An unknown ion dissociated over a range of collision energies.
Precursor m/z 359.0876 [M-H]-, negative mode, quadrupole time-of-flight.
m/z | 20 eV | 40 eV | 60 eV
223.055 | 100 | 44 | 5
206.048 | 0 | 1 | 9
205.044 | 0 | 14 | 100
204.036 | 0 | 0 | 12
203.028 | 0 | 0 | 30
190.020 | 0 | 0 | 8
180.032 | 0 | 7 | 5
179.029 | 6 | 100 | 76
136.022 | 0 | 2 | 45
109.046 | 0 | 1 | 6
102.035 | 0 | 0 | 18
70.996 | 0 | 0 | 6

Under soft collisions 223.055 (C10H11N2O2S-) leads; under hard collisions 205.044 (C10H9N2OS-) leads.
What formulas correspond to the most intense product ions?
223.055 C10H11N2O2S-; 205.044 C10H9N2OS-; 204.036 C10H8N2OS-; 203.028 C10H7N2OS-; 179.029 C8H7N2OS-
Which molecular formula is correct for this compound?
C18H17FN2O3S
Assigned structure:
Cc1sc2nc(C(C)OC(=O)Cc3ccc(F)cc3)[nH]c(=O)c2c1C
